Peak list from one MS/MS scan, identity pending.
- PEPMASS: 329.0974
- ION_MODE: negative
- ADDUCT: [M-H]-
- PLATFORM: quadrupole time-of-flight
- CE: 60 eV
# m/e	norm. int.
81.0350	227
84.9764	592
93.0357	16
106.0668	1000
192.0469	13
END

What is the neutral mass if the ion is [M-H]-? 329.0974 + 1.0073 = 330.1047 Da.
Within 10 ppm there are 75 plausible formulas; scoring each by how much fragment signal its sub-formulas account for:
C10H18N8OS2 +0.5 ppm, 100%
C14H19FN2O4S -0.8 ppm, 100%
C17H18N2O3S +2.6 ppm, 100%
C8H23N6O2PS2 -4.5 ppm, 100%
Fragment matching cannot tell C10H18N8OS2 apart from C17H18N2O3S; the correct formula is C17H18N2O3S (+2.6 ppm, RDBE 10).
The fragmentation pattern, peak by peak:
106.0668 C7H8N-, loss of C10H9NO3S
84.9764 C3HOS-, loss of C14H16N2O2
81.0350 C5H5O-, loss of C12H12N2O2S
Substructures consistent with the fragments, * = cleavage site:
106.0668 *Nc1cccc(C)c1
81.0350 *c1occc1C
Our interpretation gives 3-(3-methylfuran-2-carbonyl)-N-(3-methylphenyl)-1,3-thiazolidine-4-carboxamide (C17H18N2O3S): Cc1cccc(NC(=O)C2CSCN2C(=O)c2occc2C)c1
